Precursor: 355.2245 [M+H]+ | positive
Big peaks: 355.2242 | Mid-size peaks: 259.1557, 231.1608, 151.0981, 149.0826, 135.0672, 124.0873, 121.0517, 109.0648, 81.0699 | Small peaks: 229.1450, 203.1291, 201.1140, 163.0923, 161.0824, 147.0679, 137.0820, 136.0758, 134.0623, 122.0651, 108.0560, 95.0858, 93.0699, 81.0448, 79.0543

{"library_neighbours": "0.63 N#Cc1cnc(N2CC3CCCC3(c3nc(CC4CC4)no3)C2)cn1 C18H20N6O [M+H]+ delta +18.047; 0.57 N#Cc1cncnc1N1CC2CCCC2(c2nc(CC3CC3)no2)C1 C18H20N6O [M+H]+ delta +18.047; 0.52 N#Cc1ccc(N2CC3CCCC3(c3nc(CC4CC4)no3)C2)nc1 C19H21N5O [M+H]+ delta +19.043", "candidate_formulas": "C19H26N6O (+1.2 ppm), C21H32F2S (-5.8 ppm), C16H36ClN2O2P (-8.7 ppm), C17H36Cl2N2O (-9.2 ppm); 36 CHNOPSFCl formulas within 10 ppm", "formula": "C19H26N6O", "smiles": "CCNc1nccnc1N1CC2CCCC2(c2nc(CC3CC3)no2)C1", "instrument": "Bruker timsTOF Pro 2", "collision_energy": "20/40/60 eV combined", "ccs": "186.9"}
